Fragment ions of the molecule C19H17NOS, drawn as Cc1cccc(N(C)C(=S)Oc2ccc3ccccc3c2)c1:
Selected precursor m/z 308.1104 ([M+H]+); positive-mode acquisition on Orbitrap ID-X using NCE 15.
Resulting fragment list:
mz_values = [120.081,148.076,164.053,180.048,308.112]
intensity_values = [0.05,1.00,0.42,0.25,0.10]
ann = ["C8H10N+","","C9H10NS+","C9H10NOS+",""]
